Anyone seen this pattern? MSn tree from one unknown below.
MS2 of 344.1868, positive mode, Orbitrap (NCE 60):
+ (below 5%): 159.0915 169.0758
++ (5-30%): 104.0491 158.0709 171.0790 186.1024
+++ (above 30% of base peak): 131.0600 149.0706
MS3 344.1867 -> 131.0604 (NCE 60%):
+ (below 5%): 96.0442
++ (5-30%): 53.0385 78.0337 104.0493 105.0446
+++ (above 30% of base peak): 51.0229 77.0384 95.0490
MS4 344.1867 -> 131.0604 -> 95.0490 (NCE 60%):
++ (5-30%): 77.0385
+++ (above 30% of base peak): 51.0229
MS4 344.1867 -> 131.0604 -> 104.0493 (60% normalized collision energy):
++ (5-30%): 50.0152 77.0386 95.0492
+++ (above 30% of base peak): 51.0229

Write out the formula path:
C21H22N5+ -(C13H15N3)-> C8H7N2+ -(CHN)-> C7H6N+
1. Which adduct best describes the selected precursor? [M+H]+
2. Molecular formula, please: C21H21N5
3. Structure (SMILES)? Cc1cc(C)c(C#N)c(N2CC(n3c(C4CC4)nc4ccccc43)C2)n1
